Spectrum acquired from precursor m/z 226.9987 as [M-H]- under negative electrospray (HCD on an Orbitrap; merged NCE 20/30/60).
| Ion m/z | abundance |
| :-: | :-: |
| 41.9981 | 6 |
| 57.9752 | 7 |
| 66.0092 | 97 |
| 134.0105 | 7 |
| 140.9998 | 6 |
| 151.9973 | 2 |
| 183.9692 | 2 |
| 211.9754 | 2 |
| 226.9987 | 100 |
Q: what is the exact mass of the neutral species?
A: 228.0066
Q: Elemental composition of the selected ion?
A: C5H3N6O3S-
Q: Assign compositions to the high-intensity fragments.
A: 134.0105 C4N5O-; 41.9981 CNO-
Q: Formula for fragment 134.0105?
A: C4N5O-
Q: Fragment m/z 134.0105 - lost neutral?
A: CH3NO2S
Q: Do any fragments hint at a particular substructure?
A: 41.9981 = cyanate
Q: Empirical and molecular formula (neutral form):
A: C5H4N6O3S
Q: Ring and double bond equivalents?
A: 7
Q: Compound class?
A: Organosulfur compounds > Thioethers > Aryl thioethers
Q: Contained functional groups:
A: nitro; thioether
Q: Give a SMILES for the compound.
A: CSc1nc2nnc([N+](=O)[O-])c(=O)n2[nH]1
Q: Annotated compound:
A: Riamilovir
